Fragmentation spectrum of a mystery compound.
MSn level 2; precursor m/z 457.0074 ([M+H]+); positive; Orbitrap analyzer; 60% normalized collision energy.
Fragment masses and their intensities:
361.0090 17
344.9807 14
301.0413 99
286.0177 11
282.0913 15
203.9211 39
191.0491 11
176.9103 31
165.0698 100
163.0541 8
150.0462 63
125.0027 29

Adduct [M+H]+ -> M = 457.0074 - 1.0073 = 456.0001 Da
Elemental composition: C17H15BrClFN4O3, +0.3 ppm, RDBE 11.
Peak-by-peak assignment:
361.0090 C15H11BrFN4O+, loss of C2H5ClO2
203.9211 C6H4BrClN+, loss of C11H12FN3O3
These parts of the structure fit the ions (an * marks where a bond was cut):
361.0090 *NC(=O)c1cc2c(ncn2C)c(F)c1Nc1ccc(Br)cc1*
203.9211 *Nc1ccc(Br)cc1Cl
Molecule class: Organoheterocyclic compounds > Benzimidazoles
The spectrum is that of Selumetinib, C17H15BrClFN4O3, SMILES Cn1cnc2c(F)c(Nc3ccc(Br)cc3Cl)c(C(=O)NOCCO)cc21.
